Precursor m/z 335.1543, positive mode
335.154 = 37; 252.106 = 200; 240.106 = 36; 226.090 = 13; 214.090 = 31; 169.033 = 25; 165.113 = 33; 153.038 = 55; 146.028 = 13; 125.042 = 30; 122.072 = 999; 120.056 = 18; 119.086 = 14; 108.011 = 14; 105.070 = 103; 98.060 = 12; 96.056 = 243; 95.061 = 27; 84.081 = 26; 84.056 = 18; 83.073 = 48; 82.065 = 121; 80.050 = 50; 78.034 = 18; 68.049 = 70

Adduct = [M+H]+
Formula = C16H22N4O2S
Fragments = 252.106 C13H18NO2S+, 122.072 C6H8N3+, 96.056 C4H6N3+
Rdbe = 8
Groups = sulfone; secondary amine; benzene ring
Smiles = n12ncnc1CCC(NCCS(=O)(=O)c1cc(C)ccc1C)C2
Instrument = Bruker timsTOF Pro 2
Collision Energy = 40 eV
Ccs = 177.1
